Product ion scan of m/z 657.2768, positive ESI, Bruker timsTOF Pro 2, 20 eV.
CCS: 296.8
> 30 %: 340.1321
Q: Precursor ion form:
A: [2M+Na]+
Q: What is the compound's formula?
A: C18H20FNO3
Q: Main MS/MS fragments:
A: 340.1321 C18H20FNNaO3+
